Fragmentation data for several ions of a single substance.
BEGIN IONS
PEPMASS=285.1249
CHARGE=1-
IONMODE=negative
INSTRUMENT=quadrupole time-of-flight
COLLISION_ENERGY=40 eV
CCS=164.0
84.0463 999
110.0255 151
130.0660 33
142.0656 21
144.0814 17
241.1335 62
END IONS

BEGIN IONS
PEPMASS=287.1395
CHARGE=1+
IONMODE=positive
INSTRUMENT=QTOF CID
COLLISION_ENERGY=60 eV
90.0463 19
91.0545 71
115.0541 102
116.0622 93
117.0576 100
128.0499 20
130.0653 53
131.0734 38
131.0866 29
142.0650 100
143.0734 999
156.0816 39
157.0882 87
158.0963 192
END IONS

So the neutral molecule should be 286.1322 from 285.1249 as [M-H]-; 286.1322 from 287.1395 as [M+H]+.
formula	C16H18N2O3
fragments	from the [M+H]+ precursor, 158.0963 C11H12N+, 143.0734 C10H9N+, 142.0650 C10H8N+, 117.0576 C8H7N+, 115.0541 C9H7+
smiles	Cc1cccc2[nH]cc(CCNC(=O)C3CC3C(=O)O)c12
